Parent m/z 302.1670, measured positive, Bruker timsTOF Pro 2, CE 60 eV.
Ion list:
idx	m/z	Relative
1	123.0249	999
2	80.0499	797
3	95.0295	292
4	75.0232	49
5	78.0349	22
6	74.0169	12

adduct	[M+H]+
neutral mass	301.1590
fragments	123.0249 C7H4FO+; 95.0295 C6H4F+; 80.0499 C5H6N+
formula	C17H20FN3O
smiles	O=C(c1ccccc1F)N1CCCN(Cc2cc[nH]c2)CC1
